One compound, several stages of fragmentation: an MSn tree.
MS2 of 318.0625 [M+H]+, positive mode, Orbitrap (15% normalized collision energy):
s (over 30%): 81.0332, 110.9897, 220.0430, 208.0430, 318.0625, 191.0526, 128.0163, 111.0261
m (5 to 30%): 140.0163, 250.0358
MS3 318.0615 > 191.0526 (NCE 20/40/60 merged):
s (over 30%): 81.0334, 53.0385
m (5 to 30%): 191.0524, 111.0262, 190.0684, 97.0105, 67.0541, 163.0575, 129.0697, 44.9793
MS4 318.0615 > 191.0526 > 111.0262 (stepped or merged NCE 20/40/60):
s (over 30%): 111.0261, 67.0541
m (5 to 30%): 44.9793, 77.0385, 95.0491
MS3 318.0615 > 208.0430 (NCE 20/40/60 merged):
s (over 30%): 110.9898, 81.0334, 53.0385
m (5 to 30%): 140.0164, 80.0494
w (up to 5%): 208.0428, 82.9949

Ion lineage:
C16H16NO2S2+ -(C5H5NOS)-> C11H11OS+ -(C5H4O)-> C6H7S+
C16H16NO2S2+ -(C6H6S)-> C10H10NO2S+
Q: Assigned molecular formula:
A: C16H15NO2S2
Q: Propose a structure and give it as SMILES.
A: C(CN(Cc1ccoc1)C(=O)c1cccs1)c1cccs1
